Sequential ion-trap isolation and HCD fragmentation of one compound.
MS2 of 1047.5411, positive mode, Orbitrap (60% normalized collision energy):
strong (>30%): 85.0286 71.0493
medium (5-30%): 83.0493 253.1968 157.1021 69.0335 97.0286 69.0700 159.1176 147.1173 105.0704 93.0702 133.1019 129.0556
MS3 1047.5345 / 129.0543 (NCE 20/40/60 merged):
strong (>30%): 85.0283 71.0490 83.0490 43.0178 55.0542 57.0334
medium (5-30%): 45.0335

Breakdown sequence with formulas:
C51H83O22+, minus C45H74O19 gives C6H9O3+
Adduct	[M+H]+
Formula	C51H82O22
Smiles	CC1CCC2(OC1)OC1CC3C4CC=C5CC(OC6OC(CO)C(OC7OC(CO)C(O)C(OC8OC(CO)C(O)C(O)C8O)C7O)C(O)C6OC6OC(C)C(O)C(O)C6O)CCC5(C)C4CCC3(C)C1C2C
Name	Zingiberen newsaponin
Main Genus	Dioscorea
